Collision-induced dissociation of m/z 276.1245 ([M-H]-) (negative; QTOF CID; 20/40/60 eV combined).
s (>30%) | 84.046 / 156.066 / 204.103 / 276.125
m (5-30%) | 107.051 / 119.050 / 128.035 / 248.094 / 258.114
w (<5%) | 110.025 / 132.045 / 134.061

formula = C15H19NO4
smiles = CCOc1cc(C)ccc1CNC(=O)C1CC1C(=O)O
